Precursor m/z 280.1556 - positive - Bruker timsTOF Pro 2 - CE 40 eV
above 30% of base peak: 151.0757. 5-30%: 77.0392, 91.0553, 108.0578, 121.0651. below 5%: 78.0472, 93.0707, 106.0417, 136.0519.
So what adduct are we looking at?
[M+H]+
m/z 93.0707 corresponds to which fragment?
C7H9+
Which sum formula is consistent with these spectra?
C15H21NO4
Hydrogen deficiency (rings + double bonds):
6
Putative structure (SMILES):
COc1cc(CNC(=O)C2CCOCC2)cc(OC)c1
